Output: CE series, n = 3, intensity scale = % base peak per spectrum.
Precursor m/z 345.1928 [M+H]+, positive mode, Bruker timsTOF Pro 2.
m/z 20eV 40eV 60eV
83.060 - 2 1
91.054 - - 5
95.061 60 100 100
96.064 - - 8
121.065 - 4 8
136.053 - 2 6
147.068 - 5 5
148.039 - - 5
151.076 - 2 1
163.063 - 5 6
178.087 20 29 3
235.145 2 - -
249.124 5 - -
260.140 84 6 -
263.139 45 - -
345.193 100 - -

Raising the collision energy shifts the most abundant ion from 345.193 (C18H25N4O3+) to 95.061 (C5H7N2+).
FRAGMENTS	263.139 C14H19N2O3+; 178.087 C10H12NO2+; 95.061 C5H7N2+
FORMULA	C18H24N4O3
SMILES	COc1cc(OC)cc(N2CCC(N(C)Cc3ccnn3C)C2=O)c1
